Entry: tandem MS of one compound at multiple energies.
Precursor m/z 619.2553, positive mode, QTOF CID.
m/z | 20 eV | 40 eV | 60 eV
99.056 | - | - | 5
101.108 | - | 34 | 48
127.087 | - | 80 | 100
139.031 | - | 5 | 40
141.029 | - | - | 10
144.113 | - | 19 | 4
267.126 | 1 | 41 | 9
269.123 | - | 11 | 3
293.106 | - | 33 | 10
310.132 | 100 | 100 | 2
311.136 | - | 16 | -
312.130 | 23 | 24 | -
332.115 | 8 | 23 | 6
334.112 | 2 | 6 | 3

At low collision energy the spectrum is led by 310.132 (C15H21ClN3O2+); at high energy, 127.087 (C6H11N2O+) takes over.
Q: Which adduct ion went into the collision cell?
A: [2M+H]+
Q: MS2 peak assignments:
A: 310.132 C15H21ClN3O2+, 293.106 C15H18ClN2O2+, 267.126 C14H20ClN2O+, 144.113 C6H14N3O+, 139.031 C8H8Cl+, 127.087 C6H11N2O+, 101.108 C5H13N2+
Q: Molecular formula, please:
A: C15H20ClN3O2
Q: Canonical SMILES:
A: Cc1cccc(CC(=O)N2CCCN(C(N)=O)CC2)c1Cl
